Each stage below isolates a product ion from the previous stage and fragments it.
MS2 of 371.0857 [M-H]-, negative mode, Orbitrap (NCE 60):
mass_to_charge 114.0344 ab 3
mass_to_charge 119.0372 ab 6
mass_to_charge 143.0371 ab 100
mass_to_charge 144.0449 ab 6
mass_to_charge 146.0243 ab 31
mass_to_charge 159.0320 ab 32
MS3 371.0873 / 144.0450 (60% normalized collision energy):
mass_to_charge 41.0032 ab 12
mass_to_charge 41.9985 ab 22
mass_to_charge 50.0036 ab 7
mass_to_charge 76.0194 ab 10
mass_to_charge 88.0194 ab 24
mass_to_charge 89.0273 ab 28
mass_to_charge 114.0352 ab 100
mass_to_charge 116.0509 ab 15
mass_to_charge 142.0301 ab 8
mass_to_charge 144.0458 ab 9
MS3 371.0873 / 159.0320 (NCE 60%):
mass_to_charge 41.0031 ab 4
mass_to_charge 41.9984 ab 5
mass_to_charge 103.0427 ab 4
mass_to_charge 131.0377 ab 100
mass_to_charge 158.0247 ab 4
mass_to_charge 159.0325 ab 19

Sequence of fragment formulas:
C19H16FN2O3S-, minus C10H10FNO2S gives C9H6NO-
{"formula": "C19H17FN2O3S", "smiles": "Cc1cc(F)cc2c1CN(S(=O)(=O)c1ccc3[nH]c(=O)ccc3c1)CC2"}
